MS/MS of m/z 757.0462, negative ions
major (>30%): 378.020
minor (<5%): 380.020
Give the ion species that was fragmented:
[2M-H]-
So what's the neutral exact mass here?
379.0272
Formula:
C13H12F3N3O3S2
Instrument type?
Bruker timsTOF Pro 2
Collision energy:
20 eV
CCS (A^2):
241.2
